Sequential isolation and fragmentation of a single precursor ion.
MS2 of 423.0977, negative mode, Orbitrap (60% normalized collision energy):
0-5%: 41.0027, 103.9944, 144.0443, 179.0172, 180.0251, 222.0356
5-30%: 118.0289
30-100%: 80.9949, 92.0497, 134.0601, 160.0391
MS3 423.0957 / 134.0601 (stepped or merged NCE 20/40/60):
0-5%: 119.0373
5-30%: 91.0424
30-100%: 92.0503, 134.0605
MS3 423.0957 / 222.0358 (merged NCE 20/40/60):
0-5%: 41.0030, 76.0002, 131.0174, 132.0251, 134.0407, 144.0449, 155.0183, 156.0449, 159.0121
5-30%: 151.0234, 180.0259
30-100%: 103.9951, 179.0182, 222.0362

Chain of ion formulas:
C20H15F4N2O4-, minus C12H7F4NO3 gives C8H8NO-
Ionized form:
[M-H]-
Suggest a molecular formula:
C20H16F4N2O4
Structure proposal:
c1cc(NC(=O)C(F)(F)C(F)(F)C(=O)Nc2ccc(C(C)=O)cc2)ccc1C(C)=O
Identify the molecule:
N,N'-bis(4-acetylphenyl)-2,2,3,3-tetrafluorobutanediamide
